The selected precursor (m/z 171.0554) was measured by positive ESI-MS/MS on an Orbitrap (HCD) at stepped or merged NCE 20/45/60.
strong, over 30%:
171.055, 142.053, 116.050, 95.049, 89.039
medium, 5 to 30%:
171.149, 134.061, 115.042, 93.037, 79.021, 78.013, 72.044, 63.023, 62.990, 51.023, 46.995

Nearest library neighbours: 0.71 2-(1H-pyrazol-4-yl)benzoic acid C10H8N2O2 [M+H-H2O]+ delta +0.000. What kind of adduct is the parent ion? [M+H-H2O]+. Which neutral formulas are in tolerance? C10H8N2O2 (+0.6 ppm), C7H12ClF3 (+3.9 ppm), C5H11F3N2S (-4.3 ppm). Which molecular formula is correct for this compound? C10H8N2O2. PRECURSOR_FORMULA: C10H7N2O+. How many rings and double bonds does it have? 8. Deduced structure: O=C(O)c1ccn(-c2ccccc2)n1. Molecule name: 1-phenyl-1H-pyrazole-3-carboxylic acid.
